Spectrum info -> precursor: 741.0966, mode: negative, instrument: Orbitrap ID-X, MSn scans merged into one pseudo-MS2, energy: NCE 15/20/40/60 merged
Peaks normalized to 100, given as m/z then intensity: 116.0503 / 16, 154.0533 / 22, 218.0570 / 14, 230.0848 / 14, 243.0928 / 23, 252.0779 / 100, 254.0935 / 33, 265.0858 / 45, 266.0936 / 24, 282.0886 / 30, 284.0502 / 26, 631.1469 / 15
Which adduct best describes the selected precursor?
[M+HCOO]-
Write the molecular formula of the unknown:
C30H28N6O6S4
Identify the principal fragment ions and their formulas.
631.1469 C30H27N6O6S2-, 266.0936 C15H12N3O2-, 254.0935 C14H12N3O2-, 243.0928 C17H11N2-
Number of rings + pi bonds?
20
Predicted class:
Organoheterocyclic compounds / Indoles and derivatives
Resolved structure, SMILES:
CN1C(=O)C23CC4(C56CC78SSC(CO)(C(=O)N7C5Nc5ccccc56)N(C)C8=O)c5ccccc5NC4N2C(=O)C1(CO)SS3
Exam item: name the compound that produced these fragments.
Chaetocin
